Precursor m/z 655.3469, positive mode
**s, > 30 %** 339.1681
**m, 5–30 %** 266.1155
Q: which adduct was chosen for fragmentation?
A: [2M+Na]+
Q: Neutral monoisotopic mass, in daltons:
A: 316.1787
Q: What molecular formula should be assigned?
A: C18H24N2O3
Q: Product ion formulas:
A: 339.1681 C18H24N2NaO3+; 266.1155 C15H17NNaO2+
Q: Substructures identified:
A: amide; alcohol; benzene ring; piperidine
Q: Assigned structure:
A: CNC(=O)CC1(O)CCCN(C(=O)c2ccc3c(c2)CCC3)C1
Q: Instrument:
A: Bruker timsTOF Pro 2
Q: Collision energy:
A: 60 eV
Q: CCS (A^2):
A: 256.0
